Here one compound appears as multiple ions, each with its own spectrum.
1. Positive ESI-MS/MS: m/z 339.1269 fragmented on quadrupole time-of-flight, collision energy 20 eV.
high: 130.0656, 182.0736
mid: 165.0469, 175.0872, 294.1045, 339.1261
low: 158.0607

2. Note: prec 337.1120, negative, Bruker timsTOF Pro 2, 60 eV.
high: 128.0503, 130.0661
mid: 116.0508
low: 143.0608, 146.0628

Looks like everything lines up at 338.1196 from 339.1269 as [M+H]+, 338.1193 from 337.1120 as [M-H]- neutral.
Elemental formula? C20H19ClN2O
What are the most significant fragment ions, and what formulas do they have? from the [M+H]+ precursor, 182.0736 C10H13ClN+; 175.0872 C10H11N2O+; 165.0469 C10H10Cl+; 158.0607 C10H8NO+; 130.0656 C9H8N+
What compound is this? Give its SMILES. O=C(Cc1c[nH]c2ccccc12)NCC1(c2cccc(Cl)c2)CC1
